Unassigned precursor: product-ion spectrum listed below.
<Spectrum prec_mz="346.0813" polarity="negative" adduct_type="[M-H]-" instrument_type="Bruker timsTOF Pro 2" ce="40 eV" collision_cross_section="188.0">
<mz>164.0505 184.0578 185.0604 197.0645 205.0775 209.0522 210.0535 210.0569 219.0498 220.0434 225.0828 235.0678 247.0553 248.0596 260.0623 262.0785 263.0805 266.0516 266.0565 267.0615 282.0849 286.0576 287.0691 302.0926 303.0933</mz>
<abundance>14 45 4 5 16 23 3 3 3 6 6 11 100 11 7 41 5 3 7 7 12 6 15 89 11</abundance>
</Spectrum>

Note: [M-H]- assumed; M = 346.0813 + 1.0073 = 347.0886 Da.
Mass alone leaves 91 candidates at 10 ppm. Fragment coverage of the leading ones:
C18H16F2NO2P -0.3 ppm, 97%
C8H14F4N7O2P +0.9 ppm, 96%
C17H12F3N3O2 +1.2 ppm, 96%
C12H10FN9O3 -1.4 ppm, 98%
C11H14FN5O7 +2.5 ppm, 95%
Coverage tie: C17H12F3N3O2 and C12H10FN9O3. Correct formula C17H12F3N3O2, mass error +1.2 ppm, RDBE 12.
Diagnostic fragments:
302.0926 C16H11F3N3-, loss of carbon dioxide (CO2)
282.0849 C16H10F2N3-, loss of CHFO2
262.0785 C16H9FN3-, loss of CH2F2O2
235.0678 C15H8FN2-, loss of C2H3F2NO2
164.0505 C12H6N-, loss of C5H5F3N2O2
Substructure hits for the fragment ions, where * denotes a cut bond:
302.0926 *c1cc(C=Cc2cn(C)nc2C(F)F)nc2cc(F)ccc12
With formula C17H12F3N3O2, the structure that explains the spectrum is Cn1cc(C=Cc2cc(C(=O)O)c3ccc(F)cc3n2)c(C(F)F)n1.
